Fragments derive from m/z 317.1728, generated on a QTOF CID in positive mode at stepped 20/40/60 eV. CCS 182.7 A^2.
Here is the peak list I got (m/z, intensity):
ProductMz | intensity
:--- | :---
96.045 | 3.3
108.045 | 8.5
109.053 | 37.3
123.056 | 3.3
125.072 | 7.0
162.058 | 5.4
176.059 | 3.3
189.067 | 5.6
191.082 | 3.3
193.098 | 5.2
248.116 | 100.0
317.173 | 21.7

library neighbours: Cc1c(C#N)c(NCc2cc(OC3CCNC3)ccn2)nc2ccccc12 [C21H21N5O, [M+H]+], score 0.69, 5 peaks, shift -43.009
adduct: [M+H]+
neutral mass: 316.1648
candidate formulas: C10H23F3N6S (-0.6 ppm), C15H20N6O2 (+2.4 ppm), C10H26FN4O4P (-6.5 ppm); 33 CHNOPSFCl formulas within 10 ppm
formula: C15H20N6O2
groups: amide; secondary amine; pyridine; pyrrolidine
smiles: Cc1c(C(=O)NCc2cc(OC3CCNC3)ccn2)nnn1C
name: 1,5-dimethyl-N-{[4-(pyrrolidin-3-yloxy)pyridin-2-yl]methyl}-1H-1,2,3-triazole-4-carboxamide
